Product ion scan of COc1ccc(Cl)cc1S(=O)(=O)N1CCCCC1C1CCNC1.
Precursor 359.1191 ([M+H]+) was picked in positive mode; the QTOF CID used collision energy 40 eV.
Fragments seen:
204.9726 = 100 = C7H6ClO3S+ / 359.1203 = 75 = C16H24ClN2O3S+ /
113.0157 = 20 = C6H6Cl+ / 138.1282 = 16 = C9H16N+ /
157.0058 = 14 / 96.0815 = 14 = C6H10N+ /
111.0001 = 14 = C6H4Cl+ / 233.9988 = 13 = C8H9ClNO3S+ /
109.1015 = 12 = C8H13+ / 82.0654 = 10 = C5H8N+ /
141.0108 = 9 = C7H6ClO+ / 274.0305 = 9 = C11H13ClNO3S+
Ion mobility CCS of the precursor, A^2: 179.4
